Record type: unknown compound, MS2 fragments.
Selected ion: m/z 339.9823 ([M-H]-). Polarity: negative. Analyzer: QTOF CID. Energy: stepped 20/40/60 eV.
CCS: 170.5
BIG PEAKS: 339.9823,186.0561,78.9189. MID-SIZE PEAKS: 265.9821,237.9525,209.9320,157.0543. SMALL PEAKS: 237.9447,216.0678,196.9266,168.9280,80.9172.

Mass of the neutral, [M-H]- basis: 339.9823 + 1.0073 = 340.9896 Da
Elemental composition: C13H12BrNO5, -0.9 ppm, RDBE 8.
The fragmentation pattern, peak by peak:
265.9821 C11H9BrNO2-, loss of C2H2O3
237.9525 C9H5BrNO2-, loss of C4H6O3
209.9320 C8H3BrO2-, loss of C5H8NO3
186.0561 C11H8NO2-, loss of C2H3BrO3
157.0543 C10H7NO-, loss of C3H4BrO4
78.9189 Br-, loss of C13H11NO5; bromide
This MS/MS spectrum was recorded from O=C(O)C1CCCN1C(=O)c1cc(Br)c2c(c1)OCO2, which has the formula C13H12BrNO5.
